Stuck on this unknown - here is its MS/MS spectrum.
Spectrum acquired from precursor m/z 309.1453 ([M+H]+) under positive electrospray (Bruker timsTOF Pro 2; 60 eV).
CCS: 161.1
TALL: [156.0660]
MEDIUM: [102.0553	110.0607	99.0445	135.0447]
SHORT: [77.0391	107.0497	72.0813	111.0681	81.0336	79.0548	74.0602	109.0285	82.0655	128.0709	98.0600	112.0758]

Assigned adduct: [M+H]+. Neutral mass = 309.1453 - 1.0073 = 308.1380 Da.
Considering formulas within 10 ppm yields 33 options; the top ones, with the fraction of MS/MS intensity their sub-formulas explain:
C12H21FN2O6 -1.1 ppm, 91%
C15H20N2O5 +2.6 ppm, 100%
C13H22F2N2O2S +3.3 ppm, 96%
C9H21N6O4P +6.0 ppm, 96%
C10H18F2N6O3 -9.2 ppm, 96%
best_formula=C15H20N2O5 ppm_error=+2.6 rdbe=7
How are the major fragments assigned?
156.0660 C7H10NO3+, loss of C8H11NO2
135.0447 C8H7O2+, loss of C7H14N2O3
110.0607 C6H8NO+, loss of C9H13NO4
102.0553 C4H8NO2+, loss of C11H13NO3
77.0391 C6H5+, loss of C9H16N2O5; phenyl
Correct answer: CN(C)CCN(CC(=O)O)C(=O)C1COc2ccccc2O1 with formula C15H20N2O5
